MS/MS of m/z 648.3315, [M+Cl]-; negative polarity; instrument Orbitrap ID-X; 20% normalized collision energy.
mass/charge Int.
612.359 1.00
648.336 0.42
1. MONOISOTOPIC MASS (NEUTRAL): 613.3628
2. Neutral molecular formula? C36H47N5O4
3. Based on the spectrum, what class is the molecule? Organic acids and derivatives > Carboxylic acids and derivatives > Amino acids, peptides, and analogues
4. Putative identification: indinavir
5. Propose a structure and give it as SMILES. C1CN(Cc2cccnc2)CC(C(=O)NC(C)(C)C)N1CC(O)CC(Cc1ccccc1)C(=O)NC1c2ccccc2CC1O
